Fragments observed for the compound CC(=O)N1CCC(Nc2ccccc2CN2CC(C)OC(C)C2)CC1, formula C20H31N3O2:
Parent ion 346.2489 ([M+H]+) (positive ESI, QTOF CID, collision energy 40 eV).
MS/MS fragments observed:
(172.1128 100) C12H14N+; (146.0970 43) C10H12N+; (131.0732 10) C9H9N+;
(130.0659 10) C9H8N+; (144.0817 8) C10H10N+; (157.0894 7) C11H11N+;
(106.0658 3) C7H8N+
Collision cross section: 180.1
